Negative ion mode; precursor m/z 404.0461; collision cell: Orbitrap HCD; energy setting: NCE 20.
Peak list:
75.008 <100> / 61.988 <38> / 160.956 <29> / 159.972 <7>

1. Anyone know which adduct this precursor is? [M-H]-
2. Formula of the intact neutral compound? C20H17Cl2NO4
3. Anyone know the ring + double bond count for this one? 12
4. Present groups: amide; alcohol; benzene ring; furan; aryl chloride
5. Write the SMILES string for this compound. o1cccc1-c1ccc(C(O)CNC(=O)COc2ccc(Cl)cc2Cl)cc1
6. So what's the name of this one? 2-(2,4-dichlorophenoxy)-N-{2-[4-(furan-2-yl)phenyl]-2-hydroxyethyl}acetamide
